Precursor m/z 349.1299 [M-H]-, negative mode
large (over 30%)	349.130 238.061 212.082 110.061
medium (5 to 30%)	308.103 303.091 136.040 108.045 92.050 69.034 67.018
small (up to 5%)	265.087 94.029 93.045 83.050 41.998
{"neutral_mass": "350.1379", "formula": "C19H18N4O3", "precursor_ion": "C19H17N4O3-", "smiles": "Cc1noc(C)c1CC(=O)Nc1cccc(C(=O)Nc2ccccn2)c1", "instrument": "Orbitrap ID-X", "collision_energy": "NCE 30%"}
